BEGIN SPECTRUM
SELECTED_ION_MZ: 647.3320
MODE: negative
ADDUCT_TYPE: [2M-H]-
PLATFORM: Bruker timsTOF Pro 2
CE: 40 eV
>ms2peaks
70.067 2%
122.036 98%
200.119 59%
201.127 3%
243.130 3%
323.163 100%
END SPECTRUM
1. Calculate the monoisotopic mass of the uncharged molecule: 324.1699
2. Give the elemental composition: C17H20N6O
3. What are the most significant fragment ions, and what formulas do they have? 323.163 C17H19N6O-; 200.119 C12H14N3-; 122.036 C5H4N3O-
4. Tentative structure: C1CN(C(=O)NCc2cc[nH]n2)CCN(c2ccccc2C#N)C1
